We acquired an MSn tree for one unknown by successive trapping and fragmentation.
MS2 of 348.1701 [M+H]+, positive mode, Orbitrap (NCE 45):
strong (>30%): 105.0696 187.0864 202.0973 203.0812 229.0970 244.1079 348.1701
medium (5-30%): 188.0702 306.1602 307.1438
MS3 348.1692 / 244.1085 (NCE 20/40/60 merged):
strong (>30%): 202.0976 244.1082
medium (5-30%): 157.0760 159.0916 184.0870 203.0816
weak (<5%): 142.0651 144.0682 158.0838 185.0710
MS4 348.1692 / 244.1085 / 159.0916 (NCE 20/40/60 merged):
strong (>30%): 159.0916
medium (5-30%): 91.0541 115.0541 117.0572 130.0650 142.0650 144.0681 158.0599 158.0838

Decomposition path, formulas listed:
C21H22N3O2+, minus C8H8 gives C13H14N3O2+, minus C3H3NO2 gives C10H11N2+
Formula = C21H21N3O2
Smiles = C(=O)(NC(C)c1ccccc1)c1cc(NC(C)=O)cc2nc(C)ccc12
Name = 7-ACETAMIDO-2-METHYL-N-(1-PHENYLETHYL)QUINOLINE-5-CARBOXAMIDE
